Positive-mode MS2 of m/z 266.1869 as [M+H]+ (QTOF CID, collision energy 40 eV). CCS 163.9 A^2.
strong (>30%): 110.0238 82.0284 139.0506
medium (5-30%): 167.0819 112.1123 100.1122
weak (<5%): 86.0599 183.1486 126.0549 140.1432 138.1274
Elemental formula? C14H23N3O2
Structure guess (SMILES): Cc1cc(C(=O)NCCCN2CCC(C)CC2)on1
Record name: 3-methyl-N-[3-(4-methylpiperidin-1-yl)propyl]-1,2-oxazole-5-carboxamide
